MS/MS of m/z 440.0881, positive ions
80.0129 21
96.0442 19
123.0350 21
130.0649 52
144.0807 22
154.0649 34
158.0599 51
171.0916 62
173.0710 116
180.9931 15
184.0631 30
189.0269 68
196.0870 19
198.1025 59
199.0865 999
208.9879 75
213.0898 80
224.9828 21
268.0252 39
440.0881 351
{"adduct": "[M+H]+", "formula": "C19H16F3N3O4S", "smiles": "C(F)(F)(F)Oc1ccc(S(=O)(=O)NCCn2nc(-c3ccccc3)ccc2=O)cc1", "instrument": "Orbitrap ID-X", "collision_energy": "stepped or merged NCE 20/30/60"}
